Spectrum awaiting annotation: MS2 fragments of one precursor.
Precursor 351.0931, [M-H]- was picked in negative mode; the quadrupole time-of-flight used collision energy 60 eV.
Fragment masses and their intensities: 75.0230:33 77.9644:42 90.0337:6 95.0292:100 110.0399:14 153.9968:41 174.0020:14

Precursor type [M-H]-; M(neutral) = 351.0931 + 1.0073 = 352.1004 Da.
Formula: C15H17FN4O3S, -0.5 ppm, RDBE 9 (one of 109 candidates at 10 ppm).
Annotated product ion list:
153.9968 C6H4NO2S-, loss of C9H12FN3O
90.0337 C6H4N-, loss of C9H12FN3O3S
77.9644 NO2S-, loss of C15H16FN3O
75.0230 C6H3-, loss of C9H13FN4O3S
Putative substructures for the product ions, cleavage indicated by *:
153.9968 *NS(=O)(=O)c1ccccc1*
77.9644 *NS(*)(=O)=O
75.0230 *c1ccccc1*
Note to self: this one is Cn1nccc1C1NC(=O)CCC1NS(=O)(=O)c1ccccc1F, C15H17FN4O3S.
